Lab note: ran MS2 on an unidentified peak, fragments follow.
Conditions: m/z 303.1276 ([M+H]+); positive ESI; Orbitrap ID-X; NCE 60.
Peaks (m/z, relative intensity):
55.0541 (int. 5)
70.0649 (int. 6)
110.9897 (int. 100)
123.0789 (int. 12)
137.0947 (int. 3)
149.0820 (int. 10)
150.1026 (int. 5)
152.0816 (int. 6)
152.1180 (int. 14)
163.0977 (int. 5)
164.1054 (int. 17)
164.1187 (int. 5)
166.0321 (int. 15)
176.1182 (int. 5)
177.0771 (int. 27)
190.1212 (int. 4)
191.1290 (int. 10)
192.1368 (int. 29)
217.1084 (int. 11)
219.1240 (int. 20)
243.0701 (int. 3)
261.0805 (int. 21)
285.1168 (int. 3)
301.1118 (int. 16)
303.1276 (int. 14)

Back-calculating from [M+H]+, 303.1276 - 1.0073 yields a neutral mass of 302.1203 Da.
Candidates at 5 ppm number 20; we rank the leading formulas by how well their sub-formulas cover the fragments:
C15H18N4OS +0.6 ppm, 100%
C12H19FN4O2S -3.1 ppm, 89%
C7H20ClFN8S -0.3 ppm, 58%
C12H16F2N4O3 +4.2 ppm, 53%
C13H23N2O2PS -4.8 ppm, 36%
Highest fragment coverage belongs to C15H18N4OS, which deviates by +0.6 ppm and has RDBE 9.
Diagnostic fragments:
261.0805 C12H13N4OS+, loss of C3H6
219.1240 C11H15N4O+, loss of C4H4S
217.1084 C11H13N4O+, loss of C4H6S
192.1368 C10H16N4+, loss of C5H3OS
191.1290 C10H15N4+, loss of C5H4OS
177.0771 C8H9N4O+, loss of C7H10S
164.1054 C8H12N4+, loss of C7H7OS
123.0789 C6H9N3+, loss of C9H10NOS
110.9897 C5H3OS+, loss of C10H16N4
So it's n1c(N2CCCC2)nc(C)c(NC(=O)c2cccs2)c1C, which fits C15H18N4OS.
